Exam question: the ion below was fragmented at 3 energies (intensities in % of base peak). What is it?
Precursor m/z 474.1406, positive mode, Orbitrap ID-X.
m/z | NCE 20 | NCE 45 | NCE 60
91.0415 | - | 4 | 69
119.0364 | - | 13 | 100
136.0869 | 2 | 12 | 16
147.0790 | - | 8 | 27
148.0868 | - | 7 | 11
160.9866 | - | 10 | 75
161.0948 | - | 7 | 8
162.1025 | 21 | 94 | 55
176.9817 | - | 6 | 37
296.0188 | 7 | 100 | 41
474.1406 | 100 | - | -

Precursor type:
[M+H]+
What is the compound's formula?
C22H21F2N5O3S
Proposed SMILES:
Nc1nccc(C2CCCN(C(=O)c3cccc(NS(=O)(=O)c4ccc(F)c(F)c4)c3)C2)n1
